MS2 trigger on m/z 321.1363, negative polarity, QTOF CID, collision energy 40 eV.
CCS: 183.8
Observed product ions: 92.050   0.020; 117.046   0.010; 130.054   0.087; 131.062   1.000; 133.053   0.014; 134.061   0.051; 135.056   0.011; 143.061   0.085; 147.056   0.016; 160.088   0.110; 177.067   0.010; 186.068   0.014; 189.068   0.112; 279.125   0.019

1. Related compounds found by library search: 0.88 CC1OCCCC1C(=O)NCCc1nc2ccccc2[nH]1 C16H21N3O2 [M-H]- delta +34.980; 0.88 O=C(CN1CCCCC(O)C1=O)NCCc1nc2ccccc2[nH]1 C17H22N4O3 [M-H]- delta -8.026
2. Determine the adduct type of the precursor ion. [M-H]-
3. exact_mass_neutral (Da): 322.1430
4. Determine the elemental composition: C18H18N4O2
5. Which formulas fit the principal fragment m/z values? 189.068 C10H9N2O2-, 160.088 C9H10N3-, 143.061 C9H7N2-, 134.061 C8H8NO-, 131.062 C8H7N2-, 130.054 C8H6N2-
6. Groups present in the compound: amide; benzene ring; imidazole
7. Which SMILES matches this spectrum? CC(=O)Nc1ccc(C(=O)NCCc2nc3ccccc3[nH]2)cc1
8. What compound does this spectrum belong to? N-[2-(1H-1,3-benzodiazol-2-yl)ethyl]-4-acetamidobenzamide
